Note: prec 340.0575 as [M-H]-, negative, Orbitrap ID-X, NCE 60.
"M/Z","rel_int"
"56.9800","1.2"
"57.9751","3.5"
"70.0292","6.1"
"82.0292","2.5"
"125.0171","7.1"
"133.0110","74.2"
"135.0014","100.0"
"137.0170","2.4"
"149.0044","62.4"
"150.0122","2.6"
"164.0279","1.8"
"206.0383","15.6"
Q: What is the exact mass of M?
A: 341.0657
Q: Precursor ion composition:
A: C17H14N3OS2-
Q: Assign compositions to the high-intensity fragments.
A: 206.0383 C9H8N3OS-; 149.0044 C6H3N3S-; 135.0014 C6H3N2S-; 133.0110 C8H5S-; 70.0292 C3H4NO-
Q: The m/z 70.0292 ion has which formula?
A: C3H4NO-
Q: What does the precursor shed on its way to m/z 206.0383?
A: C8H6S
Q: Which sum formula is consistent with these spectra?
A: C17H15N3OS2
Q: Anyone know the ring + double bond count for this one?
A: 12
Q: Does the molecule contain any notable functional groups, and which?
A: alcohol; aniline nitrogen; benzene ring; pyridine; thiophene; thiazole
Q: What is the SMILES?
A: CC(O)(CNc1nc2cnccc2s1)c1cc2ccccc2s1
